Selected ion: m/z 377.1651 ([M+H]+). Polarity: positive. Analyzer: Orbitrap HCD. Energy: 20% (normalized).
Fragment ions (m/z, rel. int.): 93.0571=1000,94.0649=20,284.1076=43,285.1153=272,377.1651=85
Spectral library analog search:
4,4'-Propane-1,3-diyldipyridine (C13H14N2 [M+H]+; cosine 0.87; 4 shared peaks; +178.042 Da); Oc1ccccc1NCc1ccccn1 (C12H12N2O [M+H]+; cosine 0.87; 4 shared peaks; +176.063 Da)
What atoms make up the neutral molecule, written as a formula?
C26H20N2O
Which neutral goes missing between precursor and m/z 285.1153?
C6H6N
Class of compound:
Benzenoids / Anthracenes
Compound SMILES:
O=C1c2ccccc2C(Cc2ccncc2)(Cc2ccncc2)c2ccccc21
